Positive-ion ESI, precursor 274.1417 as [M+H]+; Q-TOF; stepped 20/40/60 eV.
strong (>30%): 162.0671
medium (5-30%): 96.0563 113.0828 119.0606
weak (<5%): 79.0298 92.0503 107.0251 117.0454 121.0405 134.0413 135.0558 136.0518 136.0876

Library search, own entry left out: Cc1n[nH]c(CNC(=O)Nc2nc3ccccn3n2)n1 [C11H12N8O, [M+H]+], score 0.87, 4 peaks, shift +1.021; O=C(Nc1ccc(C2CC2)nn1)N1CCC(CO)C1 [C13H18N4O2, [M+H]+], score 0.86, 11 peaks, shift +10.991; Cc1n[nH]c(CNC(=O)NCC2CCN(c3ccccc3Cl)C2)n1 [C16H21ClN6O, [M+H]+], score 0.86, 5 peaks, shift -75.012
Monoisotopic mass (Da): 273.1338
MolecularFormula: C12H15N7O
Q: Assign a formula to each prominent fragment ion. 162.0671 C8H8N3O+; 119.0606 C7H7N2+; 113.0828 C4H9N4+; 96.0563 C4H6N3+
Moieties: urea
Structure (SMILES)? CC(NC(=O)Nc1ccc(C2CC2)nn1)c1nc[nH]n1
Library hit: 1-(6-cyclopropylpyridazin-3-yl)-3-[1-(1H-1,2,4-triazol-3-yl)ethyl]urea
